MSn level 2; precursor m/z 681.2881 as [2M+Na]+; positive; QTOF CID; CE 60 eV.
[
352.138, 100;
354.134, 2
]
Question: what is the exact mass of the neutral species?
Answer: 329.1488
Question: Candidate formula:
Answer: C16H19N5O3
Question: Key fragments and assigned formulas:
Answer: 352.138 C16H19N5NaO3+
